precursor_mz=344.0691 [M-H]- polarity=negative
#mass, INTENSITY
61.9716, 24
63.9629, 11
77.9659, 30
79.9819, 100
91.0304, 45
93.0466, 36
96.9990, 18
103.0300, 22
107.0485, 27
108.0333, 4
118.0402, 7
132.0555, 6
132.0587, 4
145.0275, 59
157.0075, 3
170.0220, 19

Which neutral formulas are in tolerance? C10H17ClF5NO4 (-0.7 ppm), C14H14F3N3O2S (+1.4 ppm), C19H17ClFNS (+2.8 ppm), C19H11N3O4 (+4.1 ppm), C17H11N7S (-9.5 ppm); 97 CHNOPSFCl formulas within 10 ppm
Provide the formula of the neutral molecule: C14H14F3N3O2S
Which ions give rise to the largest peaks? 145.0275 C7H4F3-; 91.0304 C5H3N2-; 79.9819 H2NO2S-; 77.9659 NO2S-; 61.9716 NOS-
Proposed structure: CC(Nc1ncccc1S(N)(=O)=O)c1ccc(C(F)(F)F)cc1
MS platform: Bruker timsTOF Pro 2
Collision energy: 60 eV
CCS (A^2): 175.7
